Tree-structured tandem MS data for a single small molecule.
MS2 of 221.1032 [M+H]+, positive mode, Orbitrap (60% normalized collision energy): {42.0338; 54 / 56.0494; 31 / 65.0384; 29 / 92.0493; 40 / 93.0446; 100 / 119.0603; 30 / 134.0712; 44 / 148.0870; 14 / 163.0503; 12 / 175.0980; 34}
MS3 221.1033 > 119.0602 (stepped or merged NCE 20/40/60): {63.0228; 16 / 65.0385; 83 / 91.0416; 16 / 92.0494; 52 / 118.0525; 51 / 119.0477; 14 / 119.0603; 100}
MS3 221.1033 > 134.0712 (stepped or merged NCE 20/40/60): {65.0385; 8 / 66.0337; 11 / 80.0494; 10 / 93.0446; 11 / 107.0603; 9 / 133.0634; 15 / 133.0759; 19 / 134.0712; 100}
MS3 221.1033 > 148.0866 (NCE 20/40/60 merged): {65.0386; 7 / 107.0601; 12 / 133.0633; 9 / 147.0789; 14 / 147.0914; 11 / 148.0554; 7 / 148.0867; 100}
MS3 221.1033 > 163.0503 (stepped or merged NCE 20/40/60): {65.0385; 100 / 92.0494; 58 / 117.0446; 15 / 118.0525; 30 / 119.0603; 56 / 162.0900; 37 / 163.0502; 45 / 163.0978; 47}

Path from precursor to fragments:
C10H13N4O2+ -(C2H6N2)-> C8H7N2O2+
1. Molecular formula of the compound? C10H12N4O2
2. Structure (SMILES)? Cn1cc(-c2ccn(CC(=O)O)n2)c(C)n1
